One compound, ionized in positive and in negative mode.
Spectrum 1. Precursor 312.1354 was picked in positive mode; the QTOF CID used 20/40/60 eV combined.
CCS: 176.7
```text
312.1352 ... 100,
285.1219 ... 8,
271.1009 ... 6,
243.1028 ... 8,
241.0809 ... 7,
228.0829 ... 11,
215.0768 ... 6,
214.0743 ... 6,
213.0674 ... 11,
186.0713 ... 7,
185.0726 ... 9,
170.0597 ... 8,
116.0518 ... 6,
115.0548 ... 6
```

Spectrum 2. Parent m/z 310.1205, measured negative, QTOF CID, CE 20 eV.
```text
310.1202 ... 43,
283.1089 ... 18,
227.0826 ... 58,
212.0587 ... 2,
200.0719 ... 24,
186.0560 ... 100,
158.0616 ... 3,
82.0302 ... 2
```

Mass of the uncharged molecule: 311.1281 from 312.1354 as [M+H]+; 311.1278 from 310.1205 as [M-H]-.
FORMULA: C17H17N3O3
FRAGMENTS: from the [M+H]+ precursor, 214.0743 C12H10N2O2+; 213.0674 C12H9N2O2+; 185.0726 C11H9N2O+
SMILES: Cc1cc(-c2cc(C(=O)NC3CC3)c3c(C)noc3n2)c(C)o1
NAME: N-cyclopropyl-6-(2,5-dimethylfuran-3-yl)-3-methyl-[1,2]oxazolo[5,4-b]pyridine-4-carboxamide
